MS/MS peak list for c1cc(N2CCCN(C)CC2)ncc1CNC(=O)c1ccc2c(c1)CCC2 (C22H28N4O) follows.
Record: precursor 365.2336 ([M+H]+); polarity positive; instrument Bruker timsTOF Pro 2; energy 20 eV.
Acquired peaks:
**abundant** 365.235 [C22H29N4O+] 204.150 [C12H18N3+]
**less abundant** 308.176 [C19H22N3O+] 192.150 [C11H18N3+]
**low abundance** 72.081 [C4H10N+]
CCS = 198.4
